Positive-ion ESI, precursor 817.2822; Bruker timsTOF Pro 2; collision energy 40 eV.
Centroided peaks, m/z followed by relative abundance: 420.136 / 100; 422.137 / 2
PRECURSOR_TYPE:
[2M+Na]+
Neutral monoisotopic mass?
397.1460
Which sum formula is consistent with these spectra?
C21H23N3O3S
